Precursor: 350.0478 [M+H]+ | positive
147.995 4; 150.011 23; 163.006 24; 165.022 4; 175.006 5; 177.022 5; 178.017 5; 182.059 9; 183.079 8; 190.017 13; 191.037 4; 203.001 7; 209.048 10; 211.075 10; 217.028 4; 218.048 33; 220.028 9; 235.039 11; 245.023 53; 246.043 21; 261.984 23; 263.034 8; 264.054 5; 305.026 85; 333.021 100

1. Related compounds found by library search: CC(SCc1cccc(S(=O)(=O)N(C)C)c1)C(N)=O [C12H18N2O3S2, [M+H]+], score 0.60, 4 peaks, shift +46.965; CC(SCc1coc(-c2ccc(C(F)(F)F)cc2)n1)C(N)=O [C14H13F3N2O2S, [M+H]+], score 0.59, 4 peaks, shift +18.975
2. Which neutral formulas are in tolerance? C14H18Cl2NO3P (+1.1 ppm), C14H12ClN5O2S (+1.4 ppm), C16H9F2NO6 (+2.1 ppm), C13H17Cl2N3O2S (-3.8 ppm); 54 CHNOPSFCl formulas within 5 ppm
3. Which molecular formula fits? C14H12ClN5O2S
4. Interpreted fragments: 333.021 C14H10ClN4O2S+, 305.026 C13H10ClN4OS+, 261.984 C11H5ClN3OS+, 245.023 C11H6ClN4O+, 217.028 C10H6ClN4+
5. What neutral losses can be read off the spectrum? H3N (ammonia) to 333.021; CH3NO (formamide (or NH3 + CO)) to 305.026
6. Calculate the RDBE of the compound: 11
7. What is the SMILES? CC(Sc1nc2c(cnn2-c2cccc(Cl)c2)c(=O)[nH]1)C(N)=O
8. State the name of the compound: HS38
9. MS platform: Orbitrap ID-X, MSn scans merged into one pseudo-MS2
10. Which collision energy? NCE 15/20/40/60 merged
